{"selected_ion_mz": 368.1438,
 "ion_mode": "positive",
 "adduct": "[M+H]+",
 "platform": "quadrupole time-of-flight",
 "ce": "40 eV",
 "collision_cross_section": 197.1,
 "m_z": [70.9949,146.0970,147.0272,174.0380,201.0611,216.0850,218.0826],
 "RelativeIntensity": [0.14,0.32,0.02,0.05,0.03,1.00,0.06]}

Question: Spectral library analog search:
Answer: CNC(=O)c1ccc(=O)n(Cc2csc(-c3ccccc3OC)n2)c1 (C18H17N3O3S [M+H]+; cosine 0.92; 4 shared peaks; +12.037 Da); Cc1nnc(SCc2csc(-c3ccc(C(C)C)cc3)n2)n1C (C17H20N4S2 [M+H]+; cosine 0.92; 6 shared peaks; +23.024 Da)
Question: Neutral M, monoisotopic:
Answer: 367.1354
Question: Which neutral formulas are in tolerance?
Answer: C20H21N3O2S (+2.9 ppm), C12H26ClN7S2 (-3.9 ppm), C22H22ClNO2 (+7.1 ppm); 84 CHNOPSFCl formulas within 10 ppm
Question: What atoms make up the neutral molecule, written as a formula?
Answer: C20H21N3O2S
Question: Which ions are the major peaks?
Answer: 216.0850 C13H14NS+, 201.0611 C12H11NS+, 174.0380 C10H8NS+
Question: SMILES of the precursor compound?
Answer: CNC(=O)c1ccc(=O)n(Cc2csc(-c3ccc(C(C)C)cc3)n2)c1
